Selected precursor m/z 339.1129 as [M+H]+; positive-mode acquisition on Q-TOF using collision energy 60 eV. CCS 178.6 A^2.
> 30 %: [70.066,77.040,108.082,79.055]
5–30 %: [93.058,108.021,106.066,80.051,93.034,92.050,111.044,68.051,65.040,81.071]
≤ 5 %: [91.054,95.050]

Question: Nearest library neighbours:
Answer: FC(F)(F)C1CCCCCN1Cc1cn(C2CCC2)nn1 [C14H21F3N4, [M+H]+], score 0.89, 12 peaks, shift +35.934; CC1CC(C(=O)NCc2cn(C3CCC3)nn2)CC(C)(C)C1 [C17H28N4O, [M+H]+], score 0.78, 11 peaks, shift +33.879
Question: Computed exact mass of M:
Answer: 338.1049
Question: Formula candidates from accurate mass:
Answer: C15H19F4O2P (-0.8 ppm), C14H18N4O4S (+2.2 ppm), C11H19F5N2O2S (-9.2 ppm); 82 CHNOPSFCl formulas within 10 ppm
Question: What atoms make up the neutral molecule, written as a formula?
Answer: C14H18N4O4S
Question: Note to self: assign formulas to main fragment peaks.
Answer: 111.044 C6H7O2+, 93.034 C6H5O+, 79.055 C6H7+, 77.040 C6H5+, 65.040 C5H5+
Question: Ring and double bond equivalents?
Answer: 8
Question: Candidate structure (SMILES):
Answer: c1cc(O)c(S(=O)(=O)NCc2cn(C3CCC3)nn2)c(OC)c1
Question: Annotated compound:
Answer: N-[(1-cyclobutyl-1H-1,2,3-triazol-4-yl)methyl]-2-hydroxy-6-methoxybenzene-1-sulfonamide
